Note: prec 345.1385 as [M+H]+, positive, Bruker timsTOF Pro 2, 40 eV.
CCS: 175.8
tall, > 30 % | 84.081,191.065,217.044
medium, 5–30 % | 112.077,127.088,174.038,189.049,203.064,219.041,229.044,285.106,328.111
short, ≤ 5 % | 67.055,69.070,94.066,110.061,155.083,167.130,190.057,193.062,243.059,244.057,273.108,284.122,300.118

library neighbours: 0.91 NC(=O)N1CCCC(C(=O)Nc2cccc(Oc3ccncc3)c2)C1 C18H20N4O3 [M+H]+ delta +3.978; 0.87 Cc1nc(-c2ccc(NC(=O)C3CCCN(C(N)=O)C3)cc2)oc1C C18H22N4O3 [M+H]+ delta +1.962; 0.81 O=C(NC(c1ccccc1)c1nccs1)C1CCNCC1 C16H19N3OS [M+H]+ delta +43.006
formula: C17H20N4O2S
fragments: 217.044 C11H9N2OS+, 191.065 C10H11N2S+, 84.081 C5H10N+
smiles: Cc1csc(-c2cccc(NC(=O)C3CCCN(C(N)=O)C3)c2)n1
